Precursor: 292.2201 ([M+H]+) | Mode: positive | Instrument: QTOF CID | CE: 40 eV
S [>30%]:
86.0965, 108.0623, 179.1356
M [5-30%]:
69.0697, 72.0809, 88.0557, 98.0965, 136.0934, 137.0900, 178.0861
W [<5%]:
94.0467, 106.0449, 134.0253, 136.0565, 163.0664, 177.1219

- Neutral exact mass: 291.2122
- Ion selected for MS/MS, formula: C14H28F2N3O+
- Base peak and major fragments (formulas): 179.1356 C8H17F2N2+, 108.0623 C4H8F2N+, 98.0965 C6H12N+, 86.0965 C5H12N+, 72.0809 C4H10N+
- What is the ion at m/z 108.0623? C4H8F2N+
- If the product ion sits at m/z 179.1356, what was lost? C6H11NO
- Hallmark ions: 86.0965 = leucine/isoleucine immonium, 72.0809 = valine immonium
- Determine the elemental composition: C14H27F2N3O
- How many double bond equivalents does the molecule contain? 2
- Which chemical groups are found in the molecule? amide; primary amine; tertiary amine; piperazine
- Best-matching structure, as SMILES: O=C(C(N)C(C)CC)N1CCN(CC(F)F)C(CC)C1
- Identify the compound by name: 2-amino-1-[4-(2,2-difluoroethyl)-3-ethylpiperazin-1-yl]-3-methylpentan-1-one
